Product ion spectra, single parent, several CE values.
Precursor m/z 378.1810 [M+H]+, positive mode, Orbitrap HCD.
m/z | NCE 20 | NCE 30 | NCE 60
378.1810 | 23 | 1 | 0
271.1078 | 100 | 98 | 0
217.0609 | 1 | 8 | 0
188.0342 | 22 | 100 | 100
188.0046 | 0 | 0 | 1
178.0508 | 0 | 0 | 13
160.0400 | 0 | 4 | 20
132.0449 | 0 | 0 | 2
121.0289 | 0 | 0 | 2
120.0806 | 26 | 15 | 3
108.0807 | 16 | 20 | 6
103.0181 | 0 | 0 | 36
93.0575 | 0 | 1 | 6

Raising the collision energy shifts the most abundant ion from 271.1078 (C15H15N2O3+) to 188.0342 (C10H6NO3+).
{"fragments": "271.1078 C15H15N2O3+, 188.0342 C10H6NO3+, 160.0400 C9H6NO2+, 120.0806 C8H10N+, 108.0807 C7H10N+, 103.0181 C7H3O+", "formula": "C22H23N3O3", "smiles": "c12ccc(C(=O)N3CCC(N(C)c4ccccc4)CC3)cc1C(=O)N(C)C2=O"}
